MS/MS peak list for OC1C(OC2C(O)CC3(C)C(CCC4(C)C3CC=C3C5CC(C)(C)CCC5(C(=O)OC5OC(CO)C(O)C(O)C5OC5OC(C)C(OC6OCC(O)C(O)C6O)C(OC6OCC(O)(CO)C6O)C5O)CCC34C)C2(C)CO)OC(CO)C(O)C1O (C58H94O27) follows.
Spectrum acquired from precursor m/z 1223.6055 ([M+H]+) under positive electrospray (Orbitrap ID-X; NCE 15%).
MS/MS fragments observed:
{"mz_array": [471.346, 279.107, 453.335, 309.118, 489.356, 635.412, 273.097, 423.325], "intensity_array": [100, 40, 33, 32, 25, 22, 16, 14], "ann": ["", "C11H19O8+", "", "C12H21O9+", "", "C36H59O9+", "C12H17O7+", ""]}
